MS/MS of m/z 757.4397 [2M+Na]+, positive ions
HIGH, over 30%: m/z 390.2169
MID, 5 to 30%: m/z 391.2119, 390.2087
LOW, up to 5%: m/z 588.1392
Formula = C22H29N3O2
Instrument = Bruker timsTOF Pro 2
Collision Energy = 40 eV
Ccs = 260.6
